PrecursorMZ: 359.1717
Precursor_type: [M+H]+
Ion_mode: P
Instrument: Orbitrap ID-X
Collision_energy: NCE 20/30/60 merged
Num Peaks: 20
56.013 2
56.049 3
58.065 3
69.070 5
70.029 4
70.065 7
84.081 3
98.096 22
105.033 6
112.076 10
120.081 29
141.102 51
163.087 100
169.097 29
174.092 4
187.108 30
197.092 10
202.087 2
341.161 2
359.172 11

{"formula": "C18H22N4O4", "smiles": "CCC1(CC)NC(=O)N(CC(=O)Nc2ccc3c(c2)C(=O)NCC3)C1=O"}
